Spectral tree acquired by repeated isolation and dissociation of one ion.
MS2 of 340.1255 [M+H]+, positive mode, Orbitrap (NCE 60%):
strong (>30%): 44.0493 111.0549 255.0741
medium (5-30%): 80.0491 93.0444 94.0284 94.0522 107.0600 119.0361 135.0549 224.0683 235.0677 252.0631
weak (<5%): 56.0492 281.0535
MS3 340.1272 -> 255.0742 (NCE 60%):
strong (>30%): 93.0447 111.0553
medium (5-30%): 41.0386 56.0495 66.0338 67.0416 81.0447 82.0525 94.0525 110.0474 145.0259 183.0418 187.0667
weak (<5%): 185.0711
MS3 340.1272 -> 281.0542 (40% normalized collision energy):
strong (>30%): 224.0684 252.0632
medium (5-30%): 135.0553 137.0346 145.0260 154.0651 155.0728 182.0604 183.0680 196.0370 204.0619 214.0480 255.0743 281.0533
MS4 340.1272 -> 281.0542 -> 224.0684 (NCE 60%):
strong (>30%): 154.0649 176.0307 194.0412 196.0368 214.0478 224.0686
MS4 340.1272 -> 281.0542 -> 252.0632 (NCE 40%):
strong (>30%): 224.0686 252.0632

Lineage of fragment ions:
C16H17F3N3O2+ -(C4H7NO)-> C12H10F3N2O+
C16H17F3N3O2+ -(C3H9N)-> C13H8F3N2O2+
Question: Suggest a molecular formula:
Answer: C16H16F3N3O2
Question: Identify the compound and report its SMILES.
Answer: CC(N)CC(=O)Nc1ccc(Oc2ccc(C(F)(F)F)cc2)nc1
